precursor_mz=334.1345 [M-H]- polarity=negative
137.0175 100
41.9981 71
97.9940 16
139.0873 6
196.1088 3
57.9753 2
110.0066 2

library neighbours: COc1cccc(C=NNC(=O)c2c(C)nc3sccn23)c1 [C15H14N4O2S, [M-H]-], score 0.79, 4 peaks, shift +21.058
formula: C15H21N5O2S
fragments: 139.0873 C7H11N2O-; 137.0175 C6H5N2S-; 41.9981 CNO-
smiles: CNC(=O)CN1CCC(NC(=O)c2sc3nccn3c2C)CC1
instrument: Orbitrap ID-X
collision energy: NCE 30
